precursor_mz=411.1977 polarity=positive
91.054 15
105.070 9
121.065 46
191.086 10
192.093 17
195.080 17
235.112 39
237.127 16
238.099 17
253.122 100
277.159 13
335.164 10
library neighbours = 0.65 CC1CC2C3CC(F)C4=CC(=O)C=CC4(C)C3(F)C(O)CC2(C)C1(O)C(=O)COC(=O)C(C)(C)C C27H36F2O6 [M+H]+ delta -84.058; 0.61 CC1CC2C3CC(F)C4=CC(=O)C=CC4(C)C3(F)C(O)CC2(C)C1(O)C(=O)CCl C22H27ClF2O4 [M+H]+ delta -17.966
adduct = [M+H]+
formula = C22H28F2O5
precursor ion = C22H29F2O5+
rdbe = 8
smiles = CC1CC2C3CC(F)C4=CC(=O)C=CC4(C)C3(F)C(O)CC2(C)C1(O)C(=O)CO
instrument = Orbitrap ID-X, MSn scans merged into one pseudo-MS2
collision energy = merged NCE 15/20/40/60
